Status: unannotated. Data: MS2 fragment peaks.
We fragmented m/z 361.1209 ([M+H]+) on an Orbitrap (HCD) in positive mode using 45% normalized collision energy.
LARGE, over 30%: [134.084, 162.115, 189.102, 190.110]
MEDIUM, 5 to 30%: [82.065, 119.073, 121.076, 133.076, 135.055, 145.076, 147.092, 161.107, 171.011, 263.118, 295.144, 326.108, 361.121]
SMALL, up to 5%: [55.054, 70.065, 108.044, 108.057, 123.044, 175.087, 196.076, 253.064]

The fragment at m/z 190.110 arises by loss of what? C7H7O3S
Q: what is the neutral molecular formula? C18H20N2O4S
Proposed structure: COc1ccc(S(=O)(=O)Nc2cccc(N3CCCCC3=O)c2)cc1
